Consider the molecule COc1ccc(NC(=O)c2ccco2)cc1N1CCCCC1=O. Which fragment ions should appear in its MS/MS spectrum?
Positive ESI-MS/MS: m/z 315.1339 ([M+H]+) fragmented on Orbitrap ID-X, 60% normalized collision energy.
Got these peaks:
229.0616 87 C12H9N2O3+
160.0761 87 C10H10NO+
145.0524 64 C9H7NO+
135.0914 68 C8H11N2+
133.0758 74 C8H9N2+
95.0127 100 C5H3O2+
68.0491 32 C4H6N+
